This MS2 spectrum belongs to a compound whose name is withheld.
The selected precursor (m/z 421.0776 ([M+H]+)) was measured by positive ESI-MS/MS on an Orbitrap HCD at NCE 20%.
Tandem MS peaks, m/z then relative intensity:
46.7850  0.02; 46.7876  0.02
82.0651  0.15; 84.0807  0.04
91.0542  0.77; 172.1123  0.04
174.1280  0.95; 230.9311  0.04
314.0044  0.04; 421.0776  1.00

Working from [M+H]+: M = 421.0776 - 1.0073 = 420.0703 Da.
Elemental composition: C19H21IN2O, +1.1 ppm, RDBE 10.
Peak-by-peak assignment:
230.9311 C7H4IO+, loss of C12H18N2
174.1280 C12H16N+, loss of C7H6INO
172.1123 C12H14N+, loss of C7H8INO
91.0542 C7H7+, loss of C12H15IN2O; benzyl/tropylium
82.0651 C5H8N+, loss of C14H14INO
Fragment-to-structure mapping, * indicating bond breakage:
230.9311 *C(=O)c1ccc(I)cc1
174.1280 *C1CCN(Cc2ccccc2)CC1
172.1123 *C1CCN(Cc2ccccc2)CC1
91.0542 *Cc1ccccc1
How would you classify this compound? Organoheterocyclic compounds > Piperidines > Benzylpiperidines
The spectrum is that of 4-IBP, C19H21IN2O, SMILES O=C(NC1CCN(Cc2ccccc2)CC1)c1ccc(I)cc1.
